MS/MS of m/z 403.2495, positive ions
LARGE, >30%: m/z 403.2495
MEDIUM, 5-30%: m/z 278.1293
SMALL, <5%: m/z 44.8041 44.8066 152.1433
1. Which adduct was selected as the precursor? [M+H]+
2. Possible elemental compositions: C25H30N4O (+0.7 ppm), C23H35N2O2P (-3.5 ppm), C14H32F2N6O5 (+5.0 ppm); 33 CHNOPSFCl formulas within 5 ppm
3. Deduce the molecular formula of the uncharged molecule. C25H30N4O
4. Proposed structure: COc1ccc(-c2nc(N3CCN(C4CCCCC4)CC3)c3ccccc3n2)cc1
5. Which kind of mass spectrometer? Orbitrap ID-X
6. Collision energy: NCE 20%
